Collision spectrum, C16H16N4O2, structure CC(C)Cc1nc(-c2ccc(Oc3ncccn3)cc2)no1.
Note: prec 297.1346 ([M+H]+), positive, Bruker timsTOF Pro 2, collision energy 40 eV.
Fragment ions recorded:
mz & Relative (%) & Ion \\
171.0575 & 100.0 & C10H7N2O+ \\
170.0719 & 79.7 &  \\
214.0626 & 58.3 &  \\
254.1294 & 47.3 &  \\
198.0667 & 36.5 &  \\
155.0609 & 28.4 & C10H7N2+ \\
213.0776 & 25.2 & C11H9N4O+ \\
297.1348 & 10.0 & C16H17N4O2+ \\
130.0655 & 6.7 &  \\
254.0807 & 6.2 & C13H10N4O2+ \\
97.0404 & 5.0 & C4H5N2O+ \\
186.0677 & 4.9 &  \\
143.0608 & 4.4 & C9H7N2+ \\
116.0496 & 4.3 &  \\
117.0452 & 3.7 & C7H5N2+ \\
145.0402 & 3.6 & C8H5N2O+ \\
